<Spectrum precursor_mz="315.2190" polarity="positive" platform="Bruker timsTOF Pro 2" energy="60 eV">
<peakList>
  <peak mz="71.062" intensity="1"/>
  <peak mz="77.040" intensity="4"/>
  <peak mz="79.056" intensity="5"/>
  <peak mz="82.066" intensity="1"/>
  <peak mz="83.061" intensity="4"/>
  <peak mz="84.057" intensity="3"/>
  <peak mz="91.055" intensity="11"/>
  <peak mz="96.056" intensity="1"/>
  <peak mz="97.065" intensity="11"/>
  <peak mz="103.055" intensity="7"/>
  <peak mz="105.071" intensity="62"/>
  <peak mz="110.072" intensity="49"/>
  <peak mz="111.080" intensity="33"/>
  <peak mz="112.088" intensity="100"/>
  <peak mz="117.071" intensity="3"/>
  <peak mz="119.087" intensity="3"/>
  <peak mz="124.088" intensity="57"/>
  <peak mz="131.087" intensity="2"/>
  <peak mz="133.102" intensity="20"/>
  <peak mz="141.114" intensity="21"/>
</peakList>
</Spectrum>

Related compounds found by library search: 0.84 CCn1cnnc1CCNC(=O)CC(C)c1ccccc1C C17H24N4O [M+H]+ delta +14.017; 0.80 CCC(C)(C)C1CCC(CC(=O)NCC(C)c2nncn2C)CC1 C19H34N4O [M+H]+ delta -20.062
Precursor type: [M+H]+
Which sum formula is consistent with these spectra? C18H26N4O
The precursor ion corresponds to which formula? C18H27N4O+
What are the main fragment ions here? 124.088 C6H10N3+, 112.088 C5H10N3+, 111.080 C7H11O+, 110.072 C5H8N3+, 105.071 C8H9+
Is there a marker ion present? 91.055 = benzyl/tropylium, 77.040 = phenyl
Annotated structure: CCc1ccc(C(C)CC(=O)NCC(C)c2nncn2C)cc1
Compound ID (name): 3-(4-ethylphenyl)-N-[2-(4-methyl-4H-1,2,4-triazol-3-yl)propyl]butanamide
